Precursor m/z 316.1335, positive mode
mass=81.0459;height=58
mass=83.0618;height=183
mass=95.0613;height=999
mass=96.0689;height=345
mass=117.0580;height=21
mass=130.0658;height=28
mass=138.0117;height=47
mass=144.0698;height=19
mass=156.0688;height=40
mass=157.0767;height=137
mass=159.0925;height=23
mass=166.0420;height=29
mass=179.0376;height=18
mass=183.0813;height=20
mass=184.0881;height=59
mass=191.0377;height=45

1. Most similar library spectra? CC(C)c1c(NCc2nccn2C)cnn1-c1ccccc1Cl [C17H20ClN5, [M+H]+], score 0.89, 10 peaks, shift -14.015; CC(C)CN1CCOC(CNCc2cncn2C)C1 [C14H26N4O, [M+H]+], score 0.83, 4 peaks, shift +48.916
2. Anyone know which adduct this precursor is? [M+H]+
3. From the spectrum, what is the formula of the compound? C16H18ClN5
4. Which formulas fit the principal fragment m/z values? 191.0377 C10H8ClN2+; 157.0767 C10H9N2+; 156.0688 C10H8N2+; 96.0689 C5H8N2+; 95.0613 C5H7N2+; 83.0618 C4H7N2+; 81.0459 C4H5N2+
5. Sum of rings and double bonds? 10
6. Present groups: benzene ring, imidazole, pyrazole, aryl chloride
7. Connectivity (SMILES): CCc1c(NCc2cncn2C)cnn1-c1ccccc1Cl
8. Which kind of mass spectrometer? Bruker timsTOF Pro 2
9. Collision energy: 60 eV
10. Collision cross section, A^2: 173.2
